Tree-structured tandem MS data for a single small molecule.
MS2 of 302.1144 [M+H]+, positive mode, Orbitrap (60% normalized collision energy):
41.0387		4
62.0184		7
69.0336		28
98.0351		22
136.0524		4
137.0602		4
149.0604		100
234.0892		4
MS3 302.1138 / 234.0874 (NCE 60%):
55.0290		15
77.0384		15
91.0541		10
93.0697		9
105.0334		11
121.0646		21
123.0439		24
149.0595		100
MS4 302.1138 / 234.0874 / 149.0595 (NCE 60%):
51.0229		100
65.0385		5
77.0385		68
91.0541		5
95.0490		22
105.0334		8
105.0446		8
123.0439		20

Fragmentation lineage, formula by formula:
C15H16N3O4+, minus C4H4O gives C11H12N3O3+, minus C2H3N3O gives C9H9O2+
Q: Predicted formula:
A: C15H15N3O4
Q: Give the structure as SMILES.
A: n1nc(Cc2ccc3c(c2)OCCO3)oc1NC(=O)C1CC1
